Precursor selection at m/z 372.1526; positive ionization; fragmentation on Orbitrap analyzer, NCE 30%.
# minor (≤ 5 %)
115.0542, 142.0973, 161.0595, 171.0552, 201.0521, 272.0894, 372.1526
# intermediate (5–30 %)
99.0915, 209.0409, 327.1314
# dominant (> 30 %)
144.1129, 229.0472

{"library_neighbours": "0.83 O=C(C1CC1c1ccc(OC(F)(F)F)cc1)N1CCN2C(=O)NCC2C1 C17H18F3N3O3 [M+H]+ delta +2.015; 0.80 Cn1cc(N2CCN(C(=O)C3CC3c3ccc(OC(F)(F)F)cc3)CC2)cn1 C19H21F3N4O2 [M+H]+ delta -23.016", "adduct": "[M+H]+", "formula": "C17H20F3N3O3", "smiles": "NC(=O)CN1CCN(C(=O)C2CC2c2ccc(OC(F)(F)F)cc2)CC1", "name": "2-{4-[(1R,2R)-2-[4-(trifluoromethoxy)phenyl]cyclopropanecarbonyl]piperazin-1-yl}acetamide"}
